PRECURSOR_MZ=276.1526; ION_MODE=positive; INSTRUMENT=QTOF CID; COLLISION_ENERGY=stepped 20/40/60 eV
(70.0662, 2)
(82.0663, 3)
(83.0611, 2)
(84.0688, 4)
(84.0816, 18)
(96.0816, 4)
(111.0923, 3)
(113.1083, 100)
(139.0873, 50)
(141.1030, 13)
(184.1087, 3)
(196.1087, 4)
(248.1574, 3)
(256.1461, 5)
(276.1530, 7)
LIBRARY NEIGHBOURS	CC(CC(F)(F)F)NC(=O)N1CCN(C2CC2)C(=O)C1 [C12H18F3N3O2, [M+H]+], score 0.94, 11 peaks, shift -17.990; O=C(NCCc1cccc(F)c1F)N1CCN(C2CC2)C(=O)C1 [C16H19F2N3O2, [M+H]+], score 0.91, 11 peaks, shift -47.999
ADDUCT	[M+H]+
CANDIDATE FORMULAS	C14H23ClFNO (+0.4 ppm), C12H19F2N3O2 (+2.9 ppm), C15H18FN3O (+7.0 ppm), C14H26ClNS (-7.7 ppm); 10 CHNOPSFCl formulas within 10 ppm
FORMULA	C12H19F2N3O2
PRECURSOR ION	C12H20F2N3O2+
FRAGMENTS	256.1461 C12H19FN3O2+, 141.1030 C7H13N2O+, 113.1083 C6H13N2+, 96.0816 C6H10N+, 84.0816 C5H10N+
NEUTRAL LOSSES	FH (hydrogen fluoride) to 256.1461
SMILES	C(CNC(=O)N1CCN(C2CC2)C(=O)C1)C(C)(F)F
